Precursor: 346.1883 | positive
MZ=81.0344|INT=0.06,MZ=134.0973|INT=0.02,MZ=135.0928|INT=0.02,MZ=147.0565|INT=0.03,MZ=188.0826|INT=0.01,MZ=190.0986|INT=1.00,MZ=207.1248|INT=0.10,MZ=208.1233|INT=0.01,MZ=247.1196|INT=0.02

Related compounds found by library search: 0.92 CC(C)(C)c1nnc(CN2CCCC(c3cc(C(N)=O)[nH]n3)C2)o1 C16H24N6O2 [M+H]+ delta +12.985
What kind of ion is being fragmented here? [M+H]+
Which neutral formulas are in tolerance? C12H26F3N5OS (0.0 ppm), C17H23N5O3 (+2.7 ppm), C13H27F3N3O2P (+5.0 ppm), C17H26ClF2N3 (+7.8 ppm), C10H28N5O6P (+9.6 ppm); 37 CHNOPSFCl formulas within 10 ppm
Deduce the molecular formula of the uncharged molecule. C17H23N5O3
Structure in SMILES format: CN(Cc1ccco1)C(=O)CN1CCCC(c2cc(C(N)=O)[nH]n2)C1
Which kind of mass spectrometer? Bruker timsTOF Pro 2
Collision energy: 40 eV
Collision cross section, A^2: 187.4
